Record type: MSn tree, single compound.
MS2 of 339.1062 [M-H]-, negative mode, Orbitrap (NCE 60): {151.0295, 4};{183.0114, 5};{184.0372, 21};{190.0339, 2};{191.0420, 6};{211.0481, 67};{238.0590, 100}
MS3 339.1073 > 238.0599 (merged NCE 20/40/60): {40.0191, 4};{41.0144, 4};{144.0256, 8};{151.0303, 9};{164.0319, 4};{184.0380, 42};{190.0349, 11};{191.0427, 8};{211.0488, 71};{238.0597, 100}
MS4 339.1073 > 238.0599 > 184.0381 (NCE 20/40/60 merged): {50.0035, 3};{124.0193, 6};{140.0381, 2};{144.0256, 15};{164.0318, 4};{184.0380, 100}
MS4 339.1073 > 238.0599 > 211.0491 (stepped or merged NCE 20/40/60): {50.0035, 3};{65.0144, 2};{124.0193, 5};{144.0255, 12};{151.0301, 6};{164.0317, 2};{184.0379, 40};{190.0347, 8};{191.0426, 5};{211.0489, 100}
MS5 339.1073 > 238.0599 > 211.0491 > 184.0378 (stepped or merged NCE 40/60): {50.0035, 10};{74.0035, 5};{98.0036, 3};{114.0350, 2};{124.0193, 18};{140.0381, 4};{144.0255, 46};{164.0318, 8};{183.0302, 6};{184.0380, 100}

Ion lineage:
C15H14F3N4O2- -(C4H7NO2)-> C11H7F3N3- -(C2H2N2)-> C9H5F3N-
C15H14F3N4O2- -(C4H7NO2)-> C11H7F3N3- -(CHN)-> C10H6F3N2- -(CHN)-> C9H5F3N-
FORMULA: C15H15F3N4O2
SMILES: CC(CO)NC(=O)Nc1cnc(-c2cccc(C(F)(F)F)c2)cn1
